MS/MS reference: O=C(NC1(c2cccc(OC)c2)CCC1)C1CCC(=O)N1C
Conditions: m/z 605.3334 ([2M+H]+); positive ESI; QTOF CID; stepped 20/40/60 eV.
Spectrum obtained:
mz[98.060]=8 "C5H8NO+";
mz[133.066]=11 "C9H9O+";
mz[143.082]=22 "C6H11N2O2+";
mz[161.097]=64 "C11H13O+";
mz[303.171]=100 "C17H23N2O3+"
CCS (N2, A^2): 248.5
